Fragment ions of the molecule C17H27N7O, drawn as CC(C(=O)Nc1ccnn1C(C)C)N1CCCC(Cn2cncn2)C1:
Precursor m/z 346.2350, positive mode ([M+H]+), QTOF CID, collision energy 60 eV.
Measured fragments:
70.0668 19
79.0557 12
81.0711 17
82.0664 13
84.0570 15
96.0819 13
124.1130 100
193.1456 77
CCS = 183.3
